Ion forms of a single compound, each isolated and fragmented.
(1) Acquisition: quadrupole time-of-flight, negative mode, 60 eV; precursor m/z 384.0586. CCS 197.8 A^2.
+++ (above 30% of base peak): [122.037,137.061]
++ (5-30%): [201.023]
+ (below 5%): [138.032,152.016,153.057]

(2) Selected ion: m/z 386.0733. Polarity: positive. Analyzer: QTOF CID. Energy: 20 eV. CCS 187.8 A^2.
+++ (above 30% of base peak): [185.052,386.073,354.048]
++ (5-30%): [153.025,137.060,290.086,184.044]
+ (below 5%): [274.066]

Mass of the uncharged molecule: 385.0659 from 384.0586 as [M-H]-, 385.0660 from 386.0733 as [M+H]+.
Which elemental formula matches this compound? C16H19NO6S2
Determine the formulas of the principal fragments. from the [M-H]- precursor, 201.023 C8H9O4S-, 152.016 C7H6NOS-, 137.061 C8H9O2-, 122.037 C7H6O2-
Enter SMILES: COC(=O)c1c(NS(=O)(=O)c2cc(OC)cc(OC)c2)sc(C)c1C
What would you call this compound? methyl 2-(3,5-dimethoxybenzenesulfonamido)-4,5-dimethylthiophene-3-carboxylate
